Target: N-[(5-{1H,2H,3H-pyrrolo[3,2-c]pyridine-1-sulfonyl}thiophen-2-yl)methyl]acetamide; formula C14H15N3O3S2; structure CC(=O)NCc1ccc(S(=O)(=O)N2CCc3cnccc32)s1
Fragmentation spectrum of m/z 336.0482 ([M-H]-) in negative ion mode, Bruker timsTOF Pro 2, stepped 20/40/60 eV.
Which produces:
mz=117.0467 I=0.252 label=C7H5N2- / mz=119.0613 I=1.000 label=C7H7N2- / mz=152.0164 I=0.039 label=C7H6NOS- / mz=154.0304 I=0.042 / mz=183.0221 I=0.054 label=C7H7N2O2S-
Ion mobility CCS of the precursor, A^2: 172.2
